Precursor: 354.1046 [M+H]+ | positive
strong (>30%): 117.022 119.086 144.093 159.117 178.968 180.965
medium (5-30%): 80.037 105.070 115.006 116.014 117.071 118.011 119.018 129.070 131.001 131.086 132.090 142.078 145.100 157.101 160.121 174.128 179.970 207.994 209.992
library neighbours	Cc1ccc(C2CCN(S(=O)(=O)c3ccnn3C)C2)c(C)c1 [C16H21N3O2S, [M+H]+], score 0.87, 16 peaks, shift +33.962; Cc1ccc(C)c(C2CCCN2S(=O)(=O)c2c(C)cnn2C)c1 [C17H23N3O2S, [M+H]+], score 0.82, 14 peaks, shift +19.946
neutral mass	353.0965
candidate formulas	C16H20ClN3O2S (+2.4 ppm), C21H17ClFNO (-2.7 ppm), C9H14F3N9OS (-5.9 ppm), C17H12F5N3 (+6.2 ppm), C21H20ClNS (-9.0 ppm); 96 CHNOPSFCl formulas within 10 ppm
formula	C16H20ClN3O2S
fragments	207.994 C5H7ClN3O2S+; 178.968 C4H4ClN2O2S+; 159.117 C12H15+; 144.093 C11H12+; 131.086 C10H11+; 119.086 C9H11+; 117.022 C4H6ClN2+; 80.037 C4H4N2+
groups	sulfonamide, benzene ring, pyrrolidine, pyrazole, aryl chloride
smiles	Cc1cc(C)cc(C2CCN(S(=O)(=O)c3c(Cl)cnn3C)C2)c1
instrument	Bruker timsTOF Pro 2
collision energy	40 eV
ccs	176.2
